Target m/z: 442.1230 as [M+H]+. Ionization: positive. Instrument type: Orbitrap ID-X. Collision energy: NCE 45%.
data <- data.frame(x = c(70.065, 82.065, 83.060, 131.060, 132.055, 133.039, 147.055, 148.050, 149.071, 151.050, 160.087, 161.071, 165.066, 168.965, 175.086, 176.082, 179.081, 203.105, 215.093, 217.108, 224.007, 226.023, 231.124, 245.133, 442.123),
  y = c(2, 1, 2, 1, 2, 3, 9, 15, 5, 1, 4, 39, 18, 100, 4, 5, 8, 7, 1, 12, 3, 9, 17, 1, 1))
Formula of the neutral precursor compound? C21H24BrN5O. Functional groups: tertiary amine; aniline nitrogen; benzene ring; pyridine; aryl bromide. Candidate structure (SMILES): CCc1noc(-c2cccnc2N2CCCN(Cc3ccc(Br)cc3)CC2)n1. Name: 1-[(4-BROMOPHENYL)METHYL]-4-[3-(3-ETHYL-1,2,4-OXADIAZOL-5-YL)PYRIDIN-2-YL]-1,4-DIAZEPANE.
